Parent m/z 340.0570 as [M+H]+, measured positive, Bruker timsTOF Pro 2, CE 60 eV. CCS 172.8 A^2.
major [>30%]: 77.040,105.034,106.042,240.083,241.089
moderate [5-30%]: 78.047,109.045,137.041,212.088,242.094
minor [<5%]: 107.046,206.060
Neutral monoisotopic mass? 339.0496
What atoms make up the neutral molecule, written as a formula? C16H15ClFNO2S
Connectivity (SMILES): Cc1ccc(F)c(C(=O)Nc2cc(CS(C)=O)ccc2Cl)c1
